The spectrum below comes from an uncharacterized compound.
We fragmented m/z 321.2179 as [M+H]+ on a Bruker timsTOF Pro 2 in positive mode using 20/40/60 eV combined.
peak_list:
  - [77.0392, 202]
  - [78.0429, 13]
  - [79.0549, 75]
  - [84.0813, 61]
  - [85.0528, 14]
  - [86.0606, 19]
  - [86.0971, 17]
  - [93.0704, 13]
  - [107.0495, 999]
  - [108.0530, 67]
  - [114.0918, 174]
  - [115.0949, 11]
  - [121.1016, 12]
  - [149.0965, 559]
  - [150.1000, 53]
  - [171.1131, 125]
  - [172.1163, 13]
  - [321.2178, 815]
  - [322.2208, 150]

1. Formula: C18H28N2O3
2. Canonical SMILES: O1CCN(CC)CC1C(=O)N(C)Cc1cccc(OC(C)C)c1
3. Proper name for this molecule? 4-ethyl-N-methyl-N-{[3-(propan-2-yloxy)phenyl]methyl}morpholine-2-carboxamide
